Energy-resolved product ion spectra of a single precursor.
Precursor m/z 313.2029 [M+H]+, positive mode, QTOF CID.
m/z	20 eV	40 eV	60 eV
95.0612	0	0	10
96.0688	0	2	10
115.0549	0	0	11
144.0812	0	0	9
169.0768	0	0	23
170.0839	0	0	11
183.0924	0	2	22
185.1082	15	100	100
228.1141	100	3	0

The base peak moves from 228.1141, C13H14N3O+, at the lowest energy to 185.1082, C12H13N2+, at the highest.
FRAGMENTS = 228.1141 C13H14N3O+; 185.1082 C12H13N2+; 183.0924 C12H11N2+; 170.0839 C11H10N2+; 169.0768 C11H9N2+
FORMULA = C18H24N4O
SMILES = CN(C(=O)NC(Cc1nccn1C)c1ccccc1)C1CCC1
